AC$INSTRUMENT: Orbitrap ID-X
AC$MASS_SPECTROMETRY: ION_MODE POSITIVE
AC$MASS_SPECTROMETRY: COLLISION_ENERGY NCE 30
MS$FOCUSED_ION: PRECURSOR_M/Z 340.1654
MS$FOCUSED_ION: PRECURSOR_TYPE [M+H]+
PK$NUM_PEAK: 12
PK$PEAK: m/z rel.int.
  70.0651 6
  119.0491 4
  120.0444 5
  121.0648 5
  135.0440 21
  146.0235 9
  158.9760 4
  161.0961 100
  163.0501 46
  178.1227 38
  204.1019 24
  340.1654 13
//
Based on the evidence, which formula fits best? C19H21N3O3
Please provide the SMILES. COc1ccc(C2CCN(C(=O)Nc3ccc(C(N)=O)cc3)C2)cc1
